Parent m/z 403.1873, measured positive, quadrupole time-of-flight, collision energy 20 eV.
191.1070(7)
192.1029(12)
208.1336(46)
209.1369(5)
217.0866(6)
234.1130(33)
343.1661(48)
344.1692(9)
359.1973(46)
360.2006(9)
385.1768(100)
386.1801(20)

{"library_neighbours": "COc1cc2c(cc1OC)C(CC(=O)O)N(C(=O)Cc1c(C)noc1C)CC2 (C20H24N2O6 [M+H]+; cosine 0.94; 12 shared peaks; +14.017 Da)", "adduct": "[M+H]+", "candidate_formulas": "C13H28ClFN6O5 (+1.6 ppm), C16H27ClF4N4O (-2.3 ppm), C21H26N2O6 (+2.3 ppm), C17H32ClFO7 (-5.1 ppm), C19H25F3N2O4 (+8.4 ppm); 117 CHNOPSFCl formulas within 10 ppm", "formula": "C21H26N2O6", "neutral_losses": "H2O (water) to 385.1768; C2H4O2 (acetic acid) to 343.1661", "smiles": "COc1cc2c(cc1OC)C(CC(=O)O)N(C(=O)CCc1c(C)noc1C)CC2"}
